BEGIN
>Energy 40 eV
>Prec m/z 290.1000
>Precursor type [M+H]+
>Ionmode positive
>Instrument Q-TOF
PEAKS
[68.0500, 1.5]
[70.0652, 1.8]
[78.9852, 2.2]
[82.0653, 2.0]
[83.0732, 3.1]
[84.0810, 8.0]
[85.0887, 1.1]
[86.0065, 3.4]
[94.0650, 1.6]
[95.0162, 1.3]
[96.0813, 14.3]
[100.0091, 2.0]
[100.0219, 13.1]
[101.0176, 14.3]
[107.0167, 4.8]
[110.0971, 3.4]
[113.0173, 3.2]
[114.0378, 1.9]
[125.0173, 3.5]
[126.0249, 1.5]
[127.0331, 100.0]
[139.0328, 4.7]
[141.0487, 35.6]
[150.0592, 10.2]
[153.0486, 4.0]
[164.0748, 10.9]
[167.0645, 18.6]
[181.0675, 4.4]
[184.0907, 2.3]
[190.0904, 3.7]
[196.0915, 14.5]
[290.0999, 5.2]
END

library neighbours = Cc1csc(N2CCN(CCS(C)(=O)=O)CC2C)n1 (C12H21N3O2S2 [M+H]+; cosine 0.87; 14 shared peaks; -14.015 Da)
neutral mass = 289.0919
formula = C11H19N3O2S2
smiles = CC1CN(CCS(C)(=O)=O)CCN1c1nccs1
name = 4-(2-methanesulfonylethyl)-2-methyl-1-(1,3-thiazol-2-yl)piperazine
